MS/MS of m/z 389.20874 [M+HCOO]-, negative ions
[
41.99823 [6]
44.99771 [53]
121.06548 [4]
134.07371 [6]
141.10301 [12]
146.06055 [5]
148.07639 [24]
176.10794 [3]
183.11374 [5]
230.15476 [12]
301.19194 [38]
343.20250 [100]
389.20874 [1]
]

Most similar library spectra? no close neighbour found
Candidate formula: C20H28N2O3
Fragment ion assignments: 343.20250 C20H27N2O3-, 301.19194 C18H25N2O2-, 148.07639 C9H10NO-
Functional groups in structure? amide, benzene ring
Annotation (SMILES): C1CCC(NC(C)=O)(C(=O)NC2CCOc3c(CC)cccc32)CC1
Instrument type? Orbitrap ID-X, MSn scans merged into one pseudo-MS2
Energy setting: merged NCE 15/20/40/60
